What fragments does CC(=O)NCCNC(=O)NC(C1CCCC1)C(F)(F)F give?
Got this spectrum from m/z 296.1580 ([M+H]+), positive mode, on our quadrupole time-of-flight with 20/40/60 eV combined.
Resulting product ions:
mz 86.060; rel 36,
mz 87.055; rel 100,
mz 103.087; rel 8,
mz 111.061; rel 6,
mz 129.066; rel 19,
mz 131.067; rel 5,
mz 168.100; rel 34,
mz 237.121; rel 5
Ion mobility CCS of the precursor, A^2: 166.7
